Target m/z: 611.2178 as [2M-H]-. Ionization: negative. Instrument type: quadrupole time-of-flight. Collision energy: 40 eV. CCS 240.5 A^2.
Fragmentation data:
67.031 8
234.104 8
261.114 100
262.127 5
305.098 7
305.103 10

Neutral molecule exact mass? 306.1117. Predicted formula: C17H14N4O2. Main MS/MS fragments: 305.103 C17H13N4O2-; 261.114 C16H13N4-; 67.031 C3H3N2-. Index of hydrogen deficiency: 13. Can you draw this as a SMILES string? Cn1nccc1C=Cc1nc(-c2ccccc2)ncc1C(=O)O. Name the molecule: 4-[2-(1-methyl-1H-pyrazol-5-yl)ethenyl]-2-phenylpyrimidine-5-carboxylic acid.
